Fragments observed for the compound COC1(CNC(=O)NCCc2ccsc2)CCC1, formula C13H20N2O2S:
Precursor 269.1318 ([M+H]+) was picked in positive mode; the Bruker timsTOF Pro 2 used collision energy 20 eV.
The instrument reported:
237.1062 100 C12H17N2OS+
84.0813 76 C5H10N+
116.1076 30 C6H14NO+
128.0538 18 C6H10NS+
111.0269 17 C6H7S+
269.1330 7 C13H21N2O2S+
Ion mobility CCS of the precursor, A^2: 158.2
